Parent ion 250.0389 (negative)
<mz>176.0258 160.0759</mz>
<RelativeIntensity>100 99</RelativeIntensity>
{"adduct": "[M-H]-", "candidate_formulas": "C11H10ClN3O2 (+0.1 ppm), C10H10N3O3P (+0.8 ppm), C8H14Cl2F3N (+2.5 ppm), C6H13ClF3N3S (-3.6 ppm), C9H14FNO2S2 (+4.7 ppm); 12 CHNOPSFCl formulas within 5 ppm", "formula": "C11H10ClN3O2", "precursor_ion": "C11H9ClN3O2-", "smiles": "Cc1c(CC(=O)O)nnn1-c1cccc(Cl)c1", "instrument": "Orbitrap ID-X", "collision_energy": "60% (normalized)"}
